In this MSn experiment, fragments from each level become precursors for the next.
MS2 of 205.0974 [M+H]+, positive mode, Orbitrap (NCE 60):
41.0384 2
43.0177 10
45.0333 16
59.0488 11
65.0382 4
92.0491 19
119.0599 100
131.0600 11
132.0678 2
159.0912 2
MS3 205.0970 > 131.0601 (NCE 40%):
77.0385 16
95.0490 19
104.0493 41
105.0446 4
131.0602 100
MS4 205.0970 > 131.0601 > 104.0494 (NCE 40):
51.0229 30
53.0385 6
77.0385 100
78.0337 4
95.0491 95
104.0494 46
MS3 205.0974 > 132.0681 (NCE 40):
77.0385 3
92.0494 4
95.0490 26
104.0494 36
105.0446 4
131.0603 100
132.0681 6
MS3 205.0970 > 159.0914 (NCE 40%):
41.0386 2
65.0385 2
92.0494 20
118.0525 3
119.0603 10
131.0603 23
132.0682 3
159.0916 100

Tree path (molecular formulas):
C11H13N2O2+ -(C3H6O2)-> C8H7N2+ -(CHN)-> C7H6N+
C11H13N2O2+ -(C3H5O2)-> C8H8N2+
C11H13N2O2+ -(CH2O2)-> C10H11N2+
- what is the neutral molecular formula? C11H12N2O2
- Proposed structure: CC(Cn1cnc2ccccc21)C(=O)O
